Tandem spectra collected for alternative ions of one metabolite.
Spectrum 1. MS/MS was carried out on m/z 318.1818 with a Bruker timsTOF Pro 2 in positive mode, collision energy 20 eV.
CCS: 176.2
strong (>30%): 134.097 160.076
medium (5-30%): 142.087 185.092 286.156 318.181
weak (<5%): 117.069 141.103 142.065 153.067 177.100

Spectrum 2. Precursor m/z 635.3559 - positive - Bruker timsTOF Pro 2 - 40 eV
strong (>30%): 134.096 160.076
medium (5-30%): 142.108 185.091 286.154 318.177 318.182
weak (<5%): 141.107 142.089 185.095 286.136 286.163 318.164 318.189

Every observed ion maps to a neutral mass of 317.1745 from 318.1818 as [M+H]+, 317.1743 from 635.3559 as [2M+H]+.
What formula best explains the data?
C17H23N3O3
Annotated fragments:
from the [2M+H]+ precursor, 318.182 C17H24N3O3+, 286.154 C16H20N3O2+, 185.091 C8H13N2O3+, 160.076 C10H10NO+, 134.096 C9H12N+
Identify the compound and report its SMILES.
COC(=O)N1CCC(NC(=O)N2CCc3ccccc3C2)CC1
